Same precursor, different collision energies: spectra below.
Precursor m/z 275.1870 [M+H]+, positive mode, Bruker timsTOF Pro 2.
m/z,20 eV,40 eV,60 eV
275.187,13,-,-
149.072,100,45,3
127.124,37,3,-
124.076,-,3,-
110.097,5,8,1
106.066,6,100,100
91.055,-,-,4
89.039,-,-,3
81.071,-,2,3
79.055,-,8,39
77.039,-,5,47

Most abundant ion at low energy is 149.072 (C8H9N2O+); at high energy it is 106.066 (C7H8N+).
fragments	149.072 C8H9N2O+, 127.124 C7H15N2+, 106.066 C7H8N+, 79.055 C6H7+, 77.039 C6H5+
formula	C15H22N4O
smiles	Cc1cccc(CNC(=O)N2CC(N)C3(CCC3)C2)n1
